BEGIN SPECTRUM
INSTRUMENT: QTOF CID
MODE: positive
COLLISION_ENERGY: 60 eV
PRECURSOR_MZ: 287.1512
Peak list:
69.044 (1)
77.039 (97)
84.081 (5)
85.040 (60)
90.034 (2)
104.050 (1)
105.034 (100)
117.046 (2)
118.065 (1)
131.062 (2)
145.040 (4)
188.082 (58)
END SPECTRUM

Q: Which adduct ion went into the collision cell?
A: [M+H]+
Q: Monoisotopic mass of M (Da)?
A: 286.1430
Q: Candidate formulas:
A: C15H18N4O2 (+3.3 ppm), C10H18F4N4O (+7.9 ppm), C12H22N4O2S (-8.5 ppm); 22 CHNOPSFCl formulas within 10 ppm
Q: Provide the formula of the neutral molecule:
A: C15H18N4O2
Q: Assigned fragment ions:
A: 188.082 C10H10N3O+, 145.040 C8H5N2O+, 85.040 C3H5N2O+, 84.081 C5H10N+, 77.039 C6H5+
Q: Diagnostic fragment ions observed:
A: 77.039 = phenyl
Q: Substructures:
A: amide, benzene ring, pyrrolidine
Q: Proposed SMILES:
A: CN(CC(=O)N1CCCC1)c1noc(-c2ccccc2)n1
